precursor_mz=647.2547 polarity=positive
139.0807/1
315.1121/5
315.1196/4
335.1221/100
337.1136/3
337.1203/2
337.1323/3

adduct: [2M+Na]+
formula: C12H22F2N2O3S
instrument: Bruker timsTOF Pro 2
collision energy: 60 eV
ccs: 245.1
